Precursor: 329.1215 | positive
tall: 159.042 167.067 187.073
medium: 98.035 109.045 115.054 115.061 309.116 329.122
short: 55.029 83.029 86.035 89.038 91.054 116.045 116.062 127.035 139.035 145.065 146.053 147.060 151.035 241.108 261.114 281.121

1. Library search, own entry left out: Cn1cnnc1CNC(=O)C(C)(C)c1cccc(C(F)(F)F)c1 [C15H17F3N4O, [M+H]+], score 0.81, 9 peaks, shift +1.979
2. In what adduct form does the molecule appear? [M+H]+
3. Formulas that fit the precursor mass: C14H23F3OS2 (-0.1 ppm), C13H26Cl2N2OS (-0.2 ppm), C14H15F3N4O2 (-1.5 ppm), C19H20O3S (+2.8 ppm), C11H25ClN4OS2 (-4.9 ppm); 31 CHNOPSFCl formulas within 5 ppm
4. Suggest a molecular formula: C14H15F3N4O2
5. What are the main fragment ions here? 187.073 C10H10F3+; 167.067 C10H9F2+; 109.045 C7H6F+
6. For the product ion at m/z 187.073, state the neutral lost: C4H6N4O2
7. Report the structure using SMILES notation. CC(C)(C(=O)NCc1n[nH]c(=O)[nH]1)c1cccc(C(F)(F)F)c1
8. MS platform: Orbitrap ID-X, MSn scans merged into one pseudo-MS2
9. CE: stepped or merged NCE 15/20/40/60
